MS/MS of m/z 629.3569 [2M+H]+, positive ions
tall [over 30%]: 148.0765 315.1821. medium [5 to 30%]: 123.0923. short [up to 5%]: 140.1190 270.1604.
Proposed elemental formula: C17H22N4O2. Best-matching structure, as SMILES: CC(C)n1ccc(CNC(=O)C2NCCOc3ccccc32)n1. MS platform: Bruker timsTOF Pro 2. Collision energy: 20/40/60 eV combined. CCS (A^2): 246.3.
